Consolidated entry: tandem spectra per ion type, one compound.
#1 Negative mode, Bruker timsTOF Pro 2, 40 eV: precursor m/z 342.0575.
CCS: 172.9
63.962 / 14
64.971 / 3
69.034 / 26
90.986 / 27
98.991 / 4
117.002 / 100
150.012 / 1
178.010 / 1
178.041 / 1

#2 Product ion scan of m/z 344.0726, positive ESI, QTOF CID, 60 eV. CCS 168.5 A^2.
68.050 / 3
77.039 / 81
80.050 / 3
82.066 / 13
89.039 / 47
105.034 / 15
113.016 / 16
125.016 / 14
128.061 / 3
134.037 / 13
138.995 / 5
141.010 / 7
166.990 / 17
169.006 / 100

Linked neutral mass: 343.0648 from 342.0575 as [M-H]-; 343.0653 from 344.0726 as [M+H]+
Q: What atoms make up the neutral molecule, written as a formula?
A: C15H18ClNO4S
Q: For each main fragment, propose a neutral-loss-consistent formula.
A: from the [M-H]- precursor, 117.002 C4H5O2S-; 98.991 C4H3OS-; 90.986 C2H3O2S-; 63.962 O2S-
Q: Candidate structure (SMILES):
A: O=C(O)c1cccc(Cl)c1CN(C1CC1)C1CCS(=O)(=O)C1
